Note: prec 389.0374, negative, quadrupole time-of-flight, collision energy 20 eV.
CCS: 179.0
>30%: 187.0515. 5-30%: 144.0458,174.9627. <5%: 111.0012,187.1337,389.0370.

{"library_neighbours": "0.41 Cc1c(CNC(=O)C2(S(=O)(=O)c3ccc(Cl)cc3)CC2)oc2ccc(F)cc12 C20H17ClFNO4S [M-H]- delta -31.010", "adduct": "[M-H]-", "candidate_formulas": "C8H19Cl2F3N6S2 (+1.3 ppm), C18H15ClN2O4S (+1.5 ppm), C13H13Cl2F5N4 (+2.4 ppm), C17H20Cl2O4S (-3.2 ppm), C16H14F4N2OS2 (-9.5 ppm); 230 CHNOPSFCl formulas within 10 ppm", "formula": "C18H15ClN2O4S", "precursor_ion": "C18H14ClN2O4S-", "groups": "amide, sulfone, benzene ring, pyridine, aryl chloride", "smiles": "O=C(NCCS(=O)(=O)c1ccc(Cl)cc1)c1cc2ccccc2c(=O)[nH]1"}
